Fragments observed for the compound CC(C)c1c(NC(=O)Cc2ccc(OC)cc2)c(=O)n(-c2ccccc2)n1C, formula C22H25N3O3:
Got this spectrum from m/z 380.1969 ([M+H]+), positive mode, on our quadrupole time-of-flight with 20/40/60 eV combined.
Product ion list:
above 30% of base peak | 121.066 [C8H9O+]	232.146 [C13H18N3O+]	362.187 [C22H24N3O2+]	380.198 [C22H26N3O3+]
5-30% | 84.081	111.092 [C6H11N2+]	139.087 [C7H11N2O+]
below 5% | 77.039 [C6H5+]	78.047 [C6H6+]	91.055 [C7H7+]	94.066
